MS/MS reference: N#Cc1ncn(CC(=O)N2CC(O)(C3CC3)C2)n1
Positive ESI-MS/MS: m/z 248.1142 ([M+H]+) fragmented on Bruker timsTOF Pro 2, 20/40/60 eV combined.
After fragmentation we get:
strong (>30%): 96.0817 [C6H10N+] 126.0918 [C7H12NO+] 154.0870 [C8H12NO2+] 248.1150 [C11H14N5O2+]
medium (5-30%): 77.0401 [C6H5+] 79.0552 [C6H7+] 81.0580 [C5H7N+] 230.1034 [C11H12N5O+]
